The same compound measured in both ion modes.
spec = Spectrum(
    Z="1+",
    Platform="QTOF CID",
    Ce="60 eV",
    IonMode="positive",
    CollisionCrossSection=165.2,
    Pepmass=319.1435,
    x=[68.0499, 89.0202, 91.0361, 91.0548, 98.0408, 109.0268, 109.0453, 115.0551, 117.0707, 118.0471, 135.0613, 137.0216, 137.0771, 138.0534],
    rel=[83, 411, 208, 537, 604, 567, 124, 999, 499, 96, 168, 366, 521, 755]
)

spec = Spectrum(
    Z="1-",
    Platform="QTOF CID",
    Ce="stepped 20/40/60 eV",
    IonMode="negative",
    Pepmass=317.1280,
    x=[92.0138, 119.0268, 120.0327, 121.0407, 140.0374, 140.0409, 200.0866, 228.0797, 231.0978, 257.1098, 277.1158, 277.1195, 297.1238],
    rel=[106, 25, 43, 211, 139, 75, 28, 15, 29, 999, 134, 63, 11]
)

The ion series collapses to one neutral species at 318.1362 from 319.1435 as [M+H]+; 318.1353 from 317.1280 as [M-H]-.
Best-fit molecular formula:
C15H18F4N2O
Which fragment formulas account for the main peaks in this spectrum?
from the [M+H]+ precursor, 138.0534 C5H7F3N+; 137.0216 C5H4F3O+; 109.0268 C4H4F3+; 91.0361 C4H5F2+; 89.0202 C4H3F2+
Propose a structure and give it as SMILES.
Cc1cc(F)ccc1CCNC(=O)C1CNCC1C(F)(F)F
